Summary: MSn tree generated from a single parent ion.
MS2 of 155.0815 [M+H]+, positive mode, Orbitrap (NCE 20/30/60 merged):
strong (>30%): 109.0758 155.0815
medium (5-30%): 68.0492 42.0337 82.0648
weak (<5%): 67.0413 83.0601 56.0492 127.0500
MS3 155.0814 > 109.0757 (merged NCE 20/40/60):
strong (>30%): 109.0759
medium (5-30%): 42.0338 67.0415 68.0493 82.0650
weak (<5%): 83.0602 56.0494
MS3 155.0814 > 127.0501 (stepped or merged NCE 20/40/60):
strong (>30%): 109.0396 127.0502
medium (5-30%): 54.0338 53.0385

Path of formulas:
C7H11N2O2+ -(CH2O2)-> C6H9N2+
C7H11N2O2+ -(C2H4)-> C5H7N2O2+
formula: C7H10N2O2
smiles: CC(C(=O)O)c1cnn(C)c1
